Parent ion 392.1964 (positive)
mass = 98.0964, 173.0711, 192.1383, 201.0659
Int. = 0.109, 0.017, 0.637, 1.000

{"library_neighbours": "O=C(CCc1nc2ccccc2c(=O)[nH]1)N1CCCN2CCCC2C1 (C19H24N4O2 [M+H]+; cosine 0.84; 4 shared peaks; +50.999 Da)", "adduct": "[M+H]+", "neutral_mass": "391.1896", "formula": "C23H25N3O3", "fragments": "201.0659 C11H9N2O2+; 192.1383 C12H18NO+; 98.0964 C6H12N+", "smiles": "O=C(CCc1nc2ccccc2c(=O)[nH]1)N1CCC(COc2ccccc2)CC1", "instrument": "Orbitrap ID-X", "collision_energy": "NCE 30"}
